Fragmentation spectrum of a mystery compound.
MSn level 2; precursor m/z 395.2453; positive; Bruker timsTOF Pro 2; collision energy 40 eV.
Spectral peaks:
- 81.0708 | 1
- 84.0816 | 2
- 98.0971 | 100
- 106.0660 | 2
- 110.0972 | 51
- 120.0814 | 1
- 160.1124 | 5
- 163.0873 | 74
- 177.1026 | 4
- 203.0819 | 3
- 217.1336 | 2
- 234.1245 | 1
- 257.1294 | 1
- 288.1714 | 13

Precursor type [M+H]+; M(neutral) = 395.2453 - 1.0073 = 394.2380 Da.
Accurate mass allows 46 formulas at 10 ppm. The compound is C23H30N4O2 (+2.9 ppm, 11 rings plus double bonds).
Given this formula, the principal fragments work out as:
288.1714 C16H22N3O2+, loss of C7H9N
177.1026 C10H13N2O+, loss of C13H18N2O
163.0873 C9H11N2O+, loss of C14H20N2O
160.1124 C11H14N+, loss of C12H17N3O2
110.0972 C7H12N+, loss of C16H19N3O2
98.0971 C6H12N+, loss of C17H19N3O2
Structural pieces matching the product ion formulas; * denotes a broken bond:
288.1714 *C1CCN(C(C)C(=O)Nc2cccc(C(=O)NC)c2)CC1
110.0972 *C1CCN(C(*)C)CC1
Answer: C23H30N4O2, C(=O)(Nc1cccc(C(=O)NC)c1)C(C)N1CCC(N(C)c2ccccc2)CC1
No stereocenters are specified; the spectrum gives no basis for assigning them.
